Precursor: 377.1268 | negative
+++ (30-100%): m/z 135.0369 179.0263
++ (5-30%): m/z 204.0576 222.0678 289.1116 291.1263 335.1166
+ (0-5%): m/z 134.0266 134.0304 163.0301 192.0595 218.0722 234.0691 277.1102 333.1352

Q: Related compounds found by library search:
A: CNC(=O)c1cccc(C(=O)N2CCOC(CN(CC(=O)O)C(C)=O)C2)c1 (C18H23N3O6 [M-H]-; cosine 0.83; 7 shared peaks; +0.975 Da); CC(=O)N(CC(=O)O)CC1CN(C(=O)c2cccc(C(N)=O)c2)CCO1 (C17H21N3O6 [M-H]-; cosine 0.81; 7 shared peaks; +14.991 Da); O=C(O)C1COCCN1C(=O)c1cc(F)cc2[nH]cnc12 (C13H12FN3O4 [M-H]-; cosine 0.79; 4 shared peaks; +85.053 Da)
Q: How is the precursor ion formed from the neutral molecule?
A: [M-H]-
Q: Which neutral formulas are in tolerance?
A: C17H19FN4O5 (+0.3 ppm), C18H20F2N4OS (+3.9 ppm), C13H15FN10O3 (+7.4 ppm); 129 CHNOPSFCl formulas within 10 ppm
Q: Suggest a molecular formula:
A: C17H19FN4O5
Q: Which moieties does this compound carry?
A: carboxylic acid, amide, benzene ring, morpholine, imidazole, aryl fluoride
Q: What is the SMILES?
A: CC(=O)N(CC(=O)O)CC1CN(C(=O)c2cc(F)cc3[nH]cnc23)CCO1
Q: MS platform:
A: Bruker timsTOF Pro 2
Q: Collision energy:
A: 40 eV
Q: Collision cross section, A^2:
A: 178.6
